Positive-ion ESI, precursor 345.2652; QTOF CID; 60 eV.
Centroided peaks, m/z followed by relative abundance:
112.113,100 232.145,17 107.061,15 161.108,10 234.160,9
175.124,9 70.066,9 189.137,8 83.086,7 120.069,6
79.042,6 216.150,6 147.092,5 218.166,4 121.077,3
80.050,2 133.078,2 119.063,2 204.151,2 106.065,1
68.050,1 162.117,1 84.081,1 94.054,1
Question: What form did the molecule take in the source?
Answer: [M+H]+
Question: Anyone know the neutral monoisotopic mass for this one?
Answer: 344.2576
Question: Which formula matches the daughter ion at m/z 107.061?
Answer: C6H7N2+
Question: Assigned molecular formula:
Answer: C20H32N4O
Question: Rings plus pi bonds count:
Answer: 7
Question: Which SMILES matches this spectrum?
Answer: CC1(C)CCN(CC(=O)NCCC2CCN(c3ccncc3)CC2)C1
